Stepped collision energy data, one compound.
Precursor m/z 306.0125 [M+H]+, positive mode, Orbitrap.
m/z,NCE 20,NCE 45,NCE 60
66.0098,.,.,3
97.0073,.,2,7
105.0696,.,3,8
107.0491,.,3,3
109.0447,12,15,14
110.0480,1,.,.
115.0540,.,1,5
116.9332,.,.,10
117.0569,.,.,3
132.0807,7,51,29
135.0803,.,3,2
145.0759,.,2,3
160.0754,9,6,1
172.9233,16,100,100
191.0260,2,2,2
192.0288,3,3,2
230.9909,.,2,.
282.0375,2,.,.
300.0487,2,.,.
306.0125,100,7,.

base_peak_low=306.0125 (C14H13BrNO2+); base_peak_high=172.9233 (C5H2BrO2+)
1. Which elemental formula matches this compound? C14H12BrNO2
2. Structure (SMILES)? O=C(Nc1ccc2c(c1)CCC2)c1ccc(Br)o1
